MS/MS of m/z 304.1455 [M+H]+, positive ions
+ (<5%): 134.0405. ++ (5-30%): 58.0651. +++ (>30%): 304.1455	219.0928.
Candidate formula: C16H18FN3O2. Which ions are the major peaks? 219.0928 C12H12FN2O+, 134.0405 C8H5FN+, 58.0651 C3H8N+. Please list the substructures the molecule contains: amide; tertiary amine; nitrile; benzene ring; morpholine; aryl fluoride. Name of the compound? 4-[(4-cyano-2-fluorophenyl)methyl]-N-cyclopropylmorpholine-2-carboxamide. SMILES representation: O=C(NC1CC1)C1CN(Cc2ccc(C#N)cc2F)CCO1. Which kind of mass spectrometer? Orbitrap ID-X. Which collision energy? NCE 20%.
